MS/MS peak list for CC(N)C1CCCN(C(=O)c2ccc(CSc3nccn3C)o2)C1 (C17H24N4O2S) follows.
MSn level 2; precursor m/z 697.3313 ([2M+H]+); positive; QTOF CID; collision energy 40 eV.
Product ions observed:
109.028=3 = C6H5O2+;115.033=12 = C4H7N2S+;136.075=2 = C8H10NO+;153.104=4 = C8H13N2O+;218.117=39 = C13H16NO2+;349.169=100 = C17H25N4O2S+
